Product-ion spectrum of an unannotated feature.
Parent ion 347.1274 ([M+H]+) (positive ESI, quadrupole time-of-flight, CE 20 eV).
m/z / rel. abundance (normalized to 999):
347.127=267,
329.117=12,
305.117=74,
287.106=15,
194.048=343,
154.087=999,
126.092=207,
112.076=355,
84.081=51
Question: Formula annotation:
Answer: C17H19ClN4O2
Question: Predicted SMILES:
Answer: c1(-n2cccn2)c(Cl)cccc1NC(=O)C1CCCN(C(C)=O)C1
